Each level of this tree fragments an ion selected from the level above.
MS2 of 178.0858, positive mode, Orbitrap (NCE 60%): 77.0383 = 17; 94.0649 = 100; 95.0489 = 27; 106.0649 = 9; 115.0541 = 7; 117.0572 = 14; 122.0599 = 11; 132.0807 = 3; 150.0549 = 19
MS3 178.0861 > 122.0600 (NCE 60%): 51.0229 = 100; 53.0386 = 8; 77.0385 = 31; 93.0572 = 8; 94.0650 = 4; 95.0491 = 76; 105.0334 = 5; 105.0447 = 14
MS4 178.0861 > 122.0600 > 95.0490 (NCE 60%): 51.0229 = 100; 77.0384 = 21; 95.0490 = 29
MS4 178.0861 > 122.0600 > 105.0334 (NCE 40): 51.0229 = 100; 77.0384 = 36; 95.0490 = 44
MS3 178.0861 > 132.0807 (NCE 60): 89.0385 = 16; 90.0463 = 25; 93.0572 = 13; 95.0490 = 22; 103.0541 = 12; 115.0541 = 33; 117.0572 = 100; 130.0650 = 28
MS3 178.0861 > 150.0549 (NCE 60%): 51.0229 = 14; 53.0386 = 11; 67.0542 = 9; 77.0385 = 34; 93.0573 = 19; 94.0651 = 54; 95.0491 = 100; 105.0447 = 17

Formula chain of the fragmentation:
C10H12NO2+ -(C3H4O)-> C7H8NO+ -(CHN)-> C6H7O+
C10H12NO2+ -(C3H4O)-> C7H8NO+ -(H3N)-> C7H5O+
C10H12NO2+ -(CH2O2)-> C9H10N+
C10H12NO2+ -(C2H4)-> C8H8NO2+
Question: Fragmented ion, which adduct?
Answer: [M+H]+
Question: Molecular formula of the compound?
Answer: C10H11NO2
Question: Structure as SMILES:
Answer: OC(=O)c1cccc2c1CCCN2
